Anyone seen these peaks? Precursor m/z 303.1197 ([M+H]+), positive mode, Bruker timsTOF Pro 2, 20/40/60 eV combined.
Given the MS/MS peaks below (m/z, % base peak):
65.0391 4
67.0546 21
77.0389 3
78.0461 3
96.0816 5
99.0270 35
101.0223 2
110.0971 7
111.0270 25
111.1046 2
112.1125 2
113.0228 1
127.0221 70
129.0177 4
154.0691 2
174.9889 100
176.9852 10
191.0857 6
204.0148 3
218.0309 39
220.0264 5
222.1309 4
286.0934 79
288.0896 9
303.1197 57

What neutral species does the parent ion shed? H3N (ammonia) to 286.0934
Formula: C13H22N2O2S2
Structure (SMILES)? Cc1cc(S(=O)(=O)N2CCCC(C(C)N)C2)sc1C
